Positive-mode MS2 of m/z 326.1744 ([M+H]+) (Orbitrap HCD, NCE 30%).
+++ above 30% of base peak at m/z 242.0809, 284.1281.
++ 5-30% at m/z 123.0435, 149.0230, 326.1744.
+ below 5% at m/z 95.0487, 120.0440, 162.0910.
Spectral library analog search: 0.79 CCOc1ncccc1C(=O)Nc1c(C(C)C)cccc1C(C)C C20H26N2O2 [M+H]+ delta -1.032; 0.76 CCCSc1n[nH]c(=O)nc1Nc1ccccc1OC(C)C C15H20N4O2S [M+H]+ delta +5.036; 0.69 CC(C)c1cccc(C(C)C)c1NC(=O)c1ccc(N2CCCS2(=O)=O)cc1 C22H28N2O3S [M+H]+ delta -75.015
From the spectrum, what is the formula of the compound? C20H23NO3
Assign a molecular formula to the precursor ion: C20H24NO3+
Which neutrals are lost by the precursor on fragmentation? C3H6 (propene) to 284.1281
Double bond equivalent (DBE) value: 10
Functional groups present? amide, benzene ring
Which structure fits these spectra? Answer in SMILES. CC(C)c1cccc(C(C)C)c1NC(=O)c1ccc2c(c1)OCO2
